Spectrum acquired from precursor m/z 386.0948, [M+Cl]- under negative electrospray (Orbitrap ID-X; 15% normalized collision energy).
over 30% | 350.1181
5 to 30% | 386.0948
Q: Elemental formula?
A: C16H21N3O4S
Q: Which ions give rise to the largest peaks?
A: 350.1181 C16H20N3O4S-
Q: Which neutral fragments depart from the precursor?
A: ClH (hydrogen chloride) to 350.1181
Q: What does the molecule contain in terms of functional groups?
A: amide, lactam, sulfonamide, benzene ring, piperazine
Q: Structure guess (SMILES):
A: CC(=O)Nc1cc(S(=O)(=O)N2CCN(C3CC3)C(=O)C2)ccc1C
